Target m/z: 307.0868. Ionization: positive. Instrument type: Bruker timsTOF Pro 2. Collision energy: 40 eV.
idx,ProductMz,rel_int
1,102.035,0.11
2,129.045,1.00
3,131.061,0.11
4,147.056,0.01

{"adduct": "[M+H]+", "formula": "C13H14N4O3S", "smiles": "NS(=O)(=O)C1CCN(C(=O)c2cnc3ccccc3n2)C1"}
